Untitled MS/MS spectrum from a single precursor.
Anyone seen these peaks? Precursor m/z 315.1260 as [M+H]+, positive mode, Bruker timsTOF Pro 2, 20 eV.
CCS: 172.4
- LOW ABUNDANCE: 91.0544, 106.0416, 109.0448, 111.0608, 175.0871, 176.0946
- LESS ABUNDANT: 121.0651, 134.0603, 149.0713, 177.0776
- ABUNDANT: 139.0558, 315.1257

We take [M+H]+, so the intact neutral weighs 315.1260 - 1.0073 = 314.1187 Da.
Of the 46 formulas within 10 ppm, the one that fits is C16H15FN4O2 (+2.6 ppm, RDBE 11).
Here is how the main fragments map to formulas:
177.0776 C8H9N4O+, loss of C8H7FO
139.0558 C8H8FO+, loss of C8H8N4O
121.0651 C8H9O+, loss of C8H7FN4O
91.0544 C7H7+, loss of C9H9FN4O2
Substructures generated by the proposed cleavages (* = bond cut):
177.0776 *n1nnc(-c2cccc(OC)c2)n1
139.0558 *CCOc1ccccc1F
121.0651 *CCOc1ccccc1*
Hence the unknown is COc1cccc(-c2nnn(CCOc3ccccc3F)n2)c1, corresponding to C16H15FN4O2.
